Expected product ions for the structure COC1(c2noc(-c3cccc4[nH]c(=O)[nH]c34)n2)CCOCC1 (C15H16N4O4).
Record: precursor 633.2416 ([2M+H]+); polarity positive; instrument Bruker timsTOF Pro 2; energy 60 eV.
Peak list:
M/Z|Relative intensity
83.0490|5
85.0648|41
87.0805|6
95.0613|3
96.0444|3
115.0752|100
125.0700|41
161.0353|89
188.0457|9
212.0811|7
213.0901|3
227.0934|6
255.0889|97
285.0996|14
